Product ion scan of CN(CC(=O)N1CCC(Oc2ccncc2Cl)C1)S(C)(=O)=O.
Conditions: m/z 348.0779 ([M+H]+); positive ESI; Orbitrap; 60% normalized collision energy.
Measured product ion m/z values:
148.042 | 12; 130.005 | 100; 122.026 | 64
98.060 | 5; 70.065 | 40; 44.049 | 36
